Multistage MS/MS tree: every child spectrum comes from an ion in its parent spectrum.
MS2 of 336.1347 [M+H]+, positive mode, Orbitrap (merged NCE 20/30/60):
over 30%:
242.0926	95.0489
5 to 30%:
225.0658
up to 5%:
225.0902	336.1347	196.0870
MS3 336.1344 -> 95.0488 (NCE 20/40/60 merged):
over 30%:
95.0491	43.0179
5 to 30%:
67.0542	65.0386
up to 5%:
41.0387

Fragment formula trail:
C19H18N3O3+ -(C13H11N3O2)-> C6H7O+
1. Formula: C19H17N3O3
2. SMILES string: Cc1ccc(CNc2ncnc3ccc(-c4ccc(CO)o4)cc23)o1
